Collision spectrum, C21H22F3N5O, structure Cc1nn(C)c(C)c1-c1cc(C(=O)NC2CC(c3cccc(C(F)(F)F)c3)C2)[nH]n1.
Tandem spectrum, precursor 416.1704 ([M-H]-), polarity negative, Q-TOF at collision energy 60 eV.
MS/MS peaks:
  Peak m/z   height %      label
  160.0748      100.0
  175.0992       97.5   C9H11N4-
  119.0495       41.6
  134.0723       29.6    C7H8N3-
  244.1184        9.8 C12H14N5O-
  244.1243        8.9
  120.0588        8.0
  132.0570        3.3    C7H6N3-
Ion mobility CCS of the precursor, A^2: 217.5
